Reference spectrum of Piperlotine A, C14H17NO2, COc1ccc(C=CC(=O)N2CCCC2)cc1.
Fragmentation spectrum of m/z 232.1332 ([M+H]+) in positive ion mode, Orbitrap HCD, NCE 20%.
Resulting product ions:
98.060 (7) [C5H8NO+], 161.060 (51) [C10H9O2+], 161.096 (2), 232.134 (100) [C14H18NO2+]
